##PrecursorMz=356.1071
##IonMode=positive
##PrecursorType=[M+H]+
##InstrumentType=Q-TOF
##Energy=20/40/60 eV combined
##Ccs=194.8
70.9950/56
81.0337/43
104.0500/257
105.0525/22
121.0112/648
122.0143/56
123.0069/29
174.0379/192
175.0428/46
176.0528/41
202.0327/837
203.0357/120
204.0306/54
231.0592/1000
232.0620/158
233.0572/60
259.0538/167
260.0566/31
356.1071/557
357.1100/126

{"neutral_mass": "355.0991", "formula": "C18H17N3O3S", "rdbe": "12", "smiles": "s1c(-c2ccccc2)nc(C)c1C(=O)NCC(=O)NCc1ccco1", "name": "N-[(furan-2-yl)methyl]-2-[(4-methyl-2-phenyl-1,3-thiazol-5-yl)formamido]acetamide"}
